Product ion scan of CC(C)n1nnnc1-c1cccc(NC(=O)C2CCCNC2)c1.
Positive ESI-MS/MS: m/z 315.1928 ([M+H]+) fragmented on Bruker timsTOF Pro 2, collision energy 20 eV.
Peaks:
TALL, >30%: [315.1938 / 112.0767 / 176.1191 / 84.0816 / 230.1297]
MEDIUM, 5-30%: [245.1402 / 204.1254 / 134.0720 / 287.1876 / 188.1192 / 202.1348 / 273.1472]
Ion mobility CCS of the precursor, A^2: 186.5
